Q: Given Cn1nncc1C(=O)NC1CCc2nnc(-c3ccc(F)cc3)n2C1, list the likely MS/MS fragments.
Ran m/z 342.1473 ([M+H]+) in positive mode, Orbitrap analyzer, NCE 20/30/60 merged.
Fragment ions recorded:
over 30%: 82.028 [C4H4NO+] 122.040 145.101 194.079 216.093 [C12H11FN3+] 217.101 259.099 [C13H12FN4O+] 342.147 [C16H17FN7O+] | 5 to 30%: 55.054 [C4H7+] 56.049 [C3H6N+] 67.054 68.049 [C4H6N+] 95.060 96.044 [C5H6NO+] 166.084 177.070 190.077 [C10H9FN3+] 198.076 233.120 [C12H14FN4+] 314.141
